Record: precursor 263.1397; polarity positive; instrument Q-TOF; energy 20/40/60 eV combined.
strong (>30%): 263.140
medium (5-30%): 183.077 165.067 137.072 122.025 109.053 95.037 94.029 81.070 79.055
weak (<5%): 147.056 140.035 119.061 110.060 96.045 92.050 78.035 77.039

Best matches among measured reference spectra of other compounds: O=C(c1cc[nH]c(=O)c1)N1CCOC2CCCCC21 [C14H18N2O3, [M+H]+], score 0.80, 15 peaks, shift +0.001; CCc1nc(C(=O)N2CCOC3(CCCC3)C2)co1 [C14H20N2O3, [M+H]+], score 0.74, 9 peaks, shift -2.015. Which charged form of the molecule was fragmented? [M+H]+. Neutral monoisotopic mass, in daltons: 262.1317. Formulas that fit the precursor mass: C14H18N2O3 (+2.6 ppm), C12H20F2N2S (+3.4 ppm), C9H19ClN6O (+5.9 ppm), C9H18F4N2O2 (+7.6 ppm), C7H15FN8O2 (+8.5 ppm); 13 CHNOPSFCl formulas within 10 ppm. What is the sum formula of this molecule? C14H18N2O3. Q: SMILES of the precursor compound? O=C(c1cc[nH]c(=O)c1)N1CCOCC12CCCC2.
